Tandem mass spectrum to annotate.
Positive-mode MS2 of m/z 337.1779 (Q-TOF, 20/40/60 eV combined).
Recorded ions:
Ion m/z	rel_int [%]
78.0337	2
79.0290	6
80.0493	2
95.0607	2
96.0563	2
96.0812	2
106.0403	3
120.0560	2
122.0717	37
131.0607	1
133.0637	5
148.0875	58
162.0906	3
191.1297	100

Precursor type [M+H]+; M(neutral) = 337.1779 - 1.0073 = 336.1706 Da.
formula_candidates=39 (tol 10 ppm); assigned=C18H20N6O; error=+2.3 ppm; rdbe=12
Here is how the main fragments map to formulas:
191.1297 C10H15N4+, loss of C8H6N2O
148.0875 C8H10N3+, loss of C10H11N3O
122.0717 C6H8N3+, loss of C12H13N3O
79.0290 C4H3N2+, loss of C14H18N4O
The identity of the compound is C1CN(c2ncccn2)CCN1C(C)c1nc(-c2ccccc2)no1, formula C18H20N6O.
